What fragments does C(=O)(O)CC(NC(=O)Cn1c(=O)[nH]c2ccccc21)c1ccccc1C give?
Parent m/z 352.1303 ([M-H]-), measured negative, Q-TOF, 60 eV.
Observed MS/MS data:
strong (>30%): 145.041 [C8H5N2O-] 132.033 [C7H4N2O-] 117.047 [C7H5N2-]
medium (5-30%): 147.057 [C8H7N2O-]
weak (<5%): 133.041 [C7H5N2O-]
CCS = 182.7
